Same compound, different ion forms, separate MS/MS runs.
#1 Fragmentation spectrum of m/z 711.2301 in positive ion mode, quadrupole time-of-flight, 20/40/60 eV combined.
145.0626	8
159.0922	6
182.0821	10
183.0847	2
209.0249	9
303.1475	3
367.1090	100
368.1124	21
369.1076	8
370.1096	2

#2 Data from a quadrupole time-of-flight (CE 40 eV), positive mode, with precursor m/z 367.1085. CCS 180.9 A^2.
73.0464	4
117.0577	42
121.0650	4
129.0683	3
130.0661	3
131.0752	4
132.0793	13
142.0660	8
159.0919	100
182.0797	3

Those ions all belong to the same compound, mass 344.1204 from 711.2301 as [2M+Na]+, 344.1193 from 367.1085 as [M+Na]+.
- Assigned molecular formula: C18H20N2O3S
- Peak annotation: from the [2M+Na]+ precursor, 367.1090 C18H20N2NaO3S+; 209.0249 C8H10NaO3S+; 145.0626 C8H10NaO+
- Annotation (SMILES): CCN(c1ccc2[nH]ccc2c1)S(=O)(=O)Cc1cccc(OC)c1
